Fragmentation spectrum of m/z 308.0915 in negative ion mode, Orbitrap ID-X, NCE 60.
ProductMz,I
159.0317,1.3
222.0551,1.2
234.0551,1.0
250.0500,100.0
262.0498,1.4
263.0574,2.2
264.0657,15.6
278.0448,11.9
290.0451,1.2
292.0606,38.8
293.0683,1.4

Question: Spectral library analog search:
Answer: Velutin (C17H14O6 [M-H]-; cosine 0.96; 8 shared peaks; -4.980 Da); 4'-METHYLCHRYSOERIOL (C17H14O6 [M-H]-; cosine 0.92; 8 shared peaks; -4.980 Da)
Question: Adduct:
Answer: [M-H]-
Question: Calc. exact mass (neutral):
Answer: 309.1001
Question: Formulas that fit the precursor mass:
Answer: C8H13F2N7O4 (-3.0 ppm), C16H17F2NOS (-3.6 ppm), C10H16F5NO4 (-3.8 ppm), C18H15NO4 (-4.3 ppm); 26 CHNOPSFCl formulas within 5 ppm
Question: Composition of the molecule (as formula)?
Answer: C18H15NO4
Question: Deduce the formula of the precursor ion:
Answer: C18H14NO4-
Question: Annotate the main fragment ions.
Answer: 292.0606 C17H10NO4-; 278.0448 C16H8NO4-; 264.0657 C16H10NO3-; 250.0500 C15H8NO3-
Question: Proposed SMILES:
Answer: COc1cc2[nH]cc(C(=O)c3ccccc3)c(=O)c2cc1OC
